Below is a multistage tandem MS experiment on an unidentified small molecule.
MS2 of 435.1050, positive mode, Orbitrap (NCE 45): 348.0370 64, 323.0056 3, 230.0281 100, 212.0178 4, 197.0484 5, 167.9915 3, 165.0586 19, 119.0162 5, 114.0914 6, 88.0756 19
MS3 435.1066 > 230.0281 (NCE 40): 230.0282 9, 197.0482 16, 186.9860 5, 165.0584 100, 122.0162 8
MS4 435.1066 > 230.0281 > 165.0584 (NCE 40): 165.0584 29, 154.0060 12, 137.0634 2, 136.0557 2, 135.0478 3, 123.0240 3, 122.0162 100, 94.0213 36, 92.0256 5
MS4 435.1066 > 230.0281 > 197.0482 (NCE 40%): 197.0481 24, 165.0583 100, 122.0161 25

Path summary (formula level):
C17H24FN2O6S2+ -(C8H15NO3S)-> C9H9FNO3S+ -(HO2S)-> C9H8FNO+
C17H24FN2O6S2+ -(C8H15NO3S)-> C9H9FNO3S+ -(HS)-> C9H8FNO3+
ADDUCT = [M+H]+
FORMULA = C17H23FN2O6S2
SMILES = O=S(=O)(c1ccc(F)c(C(=O)NCCN2CCOCC2)c1)C1CCS(=O)(=O)C1
